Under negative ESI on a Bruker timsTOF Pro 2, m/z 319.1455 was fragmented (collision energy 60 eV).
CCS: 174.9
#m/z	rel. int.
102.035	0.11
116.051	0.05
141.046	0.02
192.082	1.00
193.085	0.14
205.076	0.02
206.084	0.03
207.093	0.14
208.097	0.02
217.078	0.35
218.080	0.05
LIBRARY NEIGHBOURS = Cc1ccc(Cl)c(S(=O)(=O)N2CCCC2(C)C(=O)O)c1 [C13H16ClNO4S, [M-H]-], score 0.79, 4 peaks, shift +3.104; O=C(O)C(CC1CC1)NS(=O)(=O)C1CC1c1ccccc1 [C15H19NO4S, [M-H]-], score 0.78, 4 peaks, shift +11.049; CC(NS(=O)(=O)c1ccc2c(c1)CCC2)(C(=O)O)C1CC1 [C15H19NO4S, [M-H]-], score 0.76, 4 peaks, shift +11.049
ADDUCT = [M-H]-
NEUTRAL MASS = 320.1525
FORMULA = C20H20N2O2
FRAGMENTS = 217.078 C15H9N2-; 207.093 C14H11N2-; 192.082 C14H10N-
SMILES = C1CCC1C(O)C(=O)Nc1c(-c2ccccc2)[nH]c2ccccc12
